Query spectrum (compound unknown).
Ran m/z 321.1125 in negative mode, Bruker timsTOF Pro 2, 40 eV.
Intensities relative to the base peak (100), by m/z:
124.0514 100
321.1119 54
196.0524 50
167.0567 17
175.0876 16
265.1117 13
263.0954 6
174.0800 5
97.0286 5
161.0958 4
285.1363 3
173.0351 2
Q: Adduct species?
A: [M-H]-
Q: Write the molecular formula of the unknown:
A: C15H19ClN4O2
Q: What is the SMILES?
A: CC(C)c1ccc(C(=O)NCCCc2nc(=O)[nH][nH]2)cc1Cl
Q: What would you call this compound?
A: 3-chloro-N-[3-(5-oxo-2,5-dihydro-1H-1,2,4-triazol-3-yl)propyl]-4-(propan-2-yl)benzamide
